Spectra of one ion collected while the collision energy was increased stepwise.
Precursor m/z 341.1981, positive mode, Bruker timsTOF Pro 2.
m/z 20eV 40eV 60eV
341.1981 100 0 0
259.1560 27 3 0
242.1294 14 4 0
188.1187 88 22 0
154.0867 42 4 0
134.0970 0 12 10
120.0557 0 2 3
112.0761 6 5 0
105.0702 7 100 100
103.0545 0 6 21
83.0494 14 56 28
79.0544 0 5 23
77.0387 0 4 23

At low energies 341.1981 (C19H25N4O2+) dominates the spectrum; 105.0702 (C8H9+) does so at high energies.
1. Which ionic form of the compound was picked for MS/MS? [M+H]+
2. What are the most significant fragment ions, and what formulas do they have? 259.1560 C14H19N4O+; 242.1294 C14H16N3O+; 188.1187 C11H14N3+; 154.0867 C8H12NO2+; 105.0702 C8H9+; 103.0545 C8H7+; 83.0494 C5H7O+; 79.0544 C6H7+
3. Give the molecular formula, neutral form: C19H24N4O2
4. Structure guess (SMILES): CC1CC1C(=O)NCCC(=O)Nc1ccnn1CCc1ccccc1
